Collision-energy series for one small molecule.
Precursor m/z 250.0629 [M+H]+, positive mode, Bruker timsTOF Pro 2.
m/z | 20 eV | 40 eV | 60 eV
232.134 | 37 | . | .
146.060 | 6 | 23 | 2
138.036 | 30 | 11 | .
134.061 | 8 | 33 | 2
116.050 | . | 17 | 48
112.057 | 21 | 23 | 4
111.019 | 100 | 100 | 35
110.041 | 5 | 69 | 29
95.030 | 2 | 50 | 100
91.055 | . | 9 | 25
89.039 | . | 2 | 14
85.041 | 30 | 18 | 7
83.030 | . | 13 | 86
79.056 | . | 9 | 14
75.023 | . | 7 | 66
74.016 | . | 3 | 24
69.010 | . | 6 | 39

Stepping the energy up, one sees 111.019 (C4H3N2O2+) lose its lead to 95.030 (C6H4F+).
fragments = 138.036 C7H5FNO+, 112.057 C6H7FN+, 111.019 C4H3N2O2+, 110.041 C6H5FN+, 95.030 C6H4F+, 85.041 C3H5N2O+, 75.023 C6H3+, 69.010 C2HN2O+
formula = C11H8FN3O3
smiles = O=C(Nc1cccc(F)c1)C(=O)Nc1ccon1
